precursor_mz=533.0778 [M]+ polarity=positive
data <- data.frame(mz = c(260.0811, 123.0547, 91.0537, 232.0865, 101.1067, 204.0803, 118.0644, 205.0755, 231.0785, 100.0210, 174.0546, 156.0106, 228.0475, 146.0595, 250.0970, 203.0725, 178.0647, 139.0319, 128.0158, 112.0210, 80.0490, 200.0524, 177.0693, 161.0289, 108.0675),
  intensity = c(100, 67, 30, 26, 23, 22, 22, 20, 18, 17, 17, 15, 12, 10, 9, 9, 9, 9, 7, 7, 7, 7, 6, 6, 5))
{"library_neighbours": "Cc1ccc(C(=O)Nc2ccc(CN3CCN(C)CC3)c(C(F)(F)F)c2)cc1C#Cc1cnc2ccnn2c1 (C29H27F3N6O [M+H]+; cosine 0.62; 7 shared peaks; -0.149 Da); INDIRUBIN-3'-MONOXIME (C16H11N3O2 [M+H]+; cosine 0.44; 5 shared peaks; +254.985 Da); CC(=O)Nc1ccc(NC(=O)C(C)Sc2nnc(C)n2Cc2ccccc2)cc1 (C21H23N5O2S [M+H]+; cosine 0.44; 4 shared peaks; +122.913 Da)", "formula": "C22H21N4O8S2+", "instrument": "Orbitrap ID-X", "collision_energy": "NCE 60"}
